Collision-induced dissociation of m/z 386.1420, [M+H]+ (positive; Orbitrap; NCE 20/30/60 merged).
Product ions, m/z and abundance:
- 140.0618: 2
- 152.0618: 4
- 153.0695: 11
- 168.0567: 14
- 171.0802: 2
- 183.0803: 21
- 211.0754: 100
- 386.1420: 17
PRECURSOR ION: C21H24NO4S+
FRAGMENTS: 211.0754 C14H11O2+; 183.0803 C13H11O+; 168.0567 C12H8O+; 153.0695 C12H9+; 152.0618 C12H8+
FORMULA: C21H23NO4S
RDBE: 11
SMILES: COC(=O)CSC1CCN(C(=O)c2ccc(-c3cccc(OC)c3)cc2)C1
